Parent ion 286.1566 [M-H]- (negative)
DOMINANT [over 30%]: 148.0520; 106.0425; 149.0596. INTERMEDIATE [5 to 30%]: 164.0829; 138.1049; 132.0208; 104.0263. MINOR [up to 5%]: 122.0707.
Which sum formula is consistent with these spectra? C16H21N3O2. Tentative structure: CC(C)(C)c1cc(NC(=O)Cc2cccc(OC)c2)[nH]n1. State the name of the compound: N-(3-tert-butyl-1H-pyrazol-5-yl)-2-(3-methoxyphenyl)acetamide. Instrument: Bruker timsTOF Pro 2. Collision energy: 60 eV. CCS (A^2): 178.2.
